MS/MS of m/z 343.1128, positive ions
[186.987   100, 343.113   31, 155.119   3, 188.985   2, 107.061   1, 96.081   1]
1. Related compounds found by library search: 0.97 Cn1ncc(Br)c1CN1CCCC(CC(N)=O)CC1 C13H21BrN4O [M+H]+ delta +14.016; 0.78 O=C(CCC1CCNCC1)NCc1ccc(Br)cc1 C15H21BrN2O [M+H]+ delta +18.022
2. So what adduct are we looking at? [M+H]+
3. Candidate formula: C14H23BrN4O
4. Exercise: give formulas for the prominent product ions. 186.987 C6H8BrN2+
5. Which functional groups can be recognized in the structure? amide; tertiary amine; pyrazole; aryl bromide
6. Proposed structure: Cc1nn(C)c(CN2CCCC(CC(N)=O)CC2)c1Br
7. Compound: 2-{1-[(4-bromo-1,3-dimethyl-1H-pyrazol-5-yl)methyl]azepan-4-yl}acetamide
8. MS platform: Bruker timsTOF Pro 2
9. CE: stepped 20/40/60 eV
10. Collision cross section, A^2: 170.0
